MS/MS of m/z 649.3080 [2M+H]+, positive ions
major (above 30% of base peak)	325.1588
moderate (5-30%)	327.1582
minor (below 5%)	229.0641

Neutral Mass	324.1508
Formula	C16H24N2O3S
Groups	amide, sulfonamide, benzene ring
Smiles	CC(=O)NCc1ccc(S(=O)(=O)NCC2CCCCC2)cc1
Instrument	Bruker timsTOF Pro 2
Collision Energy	20 eV
Ccs	256.9
